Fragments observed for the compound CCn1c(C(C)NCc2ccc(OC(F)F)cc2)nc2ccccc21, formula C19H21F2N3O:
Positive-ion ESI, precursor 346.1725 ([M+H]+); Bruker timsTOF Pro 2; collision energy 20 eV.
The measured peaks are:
147.0921 : 91
157.0463 : 5
173.1077 : 100
200.0887 : 6
346.1729 : 21
CCS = 171.6
